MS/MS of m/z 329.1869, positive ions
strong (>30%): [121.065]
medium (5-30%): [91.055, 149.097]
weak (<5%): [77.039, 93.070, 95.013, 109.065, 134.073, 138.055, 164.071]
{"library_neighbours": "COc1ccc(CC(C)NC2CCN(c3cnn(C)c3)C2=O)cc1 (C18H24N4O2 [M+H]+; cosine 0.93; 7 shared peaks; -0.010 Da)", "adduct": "[M+H]+", "neutral_mass": "328.1787", "candidate_formulas": "C19H24N2O3 (+2.8 ppm), C10H29N6O2PS (-4.3 ppm), C14H24F4N2O2 (+6.8 ppm); 37 CHNOPSFCl formulas within 10 ppm", "formula": "C19H24N2O3", "fragments": "149.097 C10H13O+; 121.065 C8H9O+; 91.055 C7H7+", "diagnostic_ions": "91.055 = benzyl/tropylium", "groups": "amide, methoxy, tertiary amine, benzene ring, piperazine, furan", "smiles": "COc1ccc(C(C)CN2CCN(C(=O)c3ccco3)CC2)cc1", "instrument": "Bruker timsTOF Pro 2", "collision_energy": "40 eV", "ccs": "181.6"}
